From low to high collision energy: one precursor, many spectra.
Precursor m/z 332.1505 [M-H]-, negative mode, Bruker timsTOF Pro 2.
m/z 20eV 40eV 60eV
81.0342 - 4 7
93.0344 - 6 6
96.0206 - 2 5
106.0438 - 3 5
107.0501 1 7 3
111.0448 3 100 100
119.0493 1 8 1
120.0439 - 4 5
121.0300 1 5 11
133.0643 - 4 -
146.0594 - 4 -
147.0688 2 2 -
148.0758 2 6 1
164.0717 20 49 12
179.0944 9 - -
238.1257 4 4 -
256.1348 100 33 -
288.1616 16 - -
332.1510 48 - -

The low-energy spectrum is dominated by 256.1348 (C16H18NO2-), the high-energy spectrum by 111.0448 (C6H7O2-).
FORMULA: C18H23NO5
SMILES: o1c(COC)ccc1C1CCCN1C(C)c1cc(C)c(C(=O)O)o1
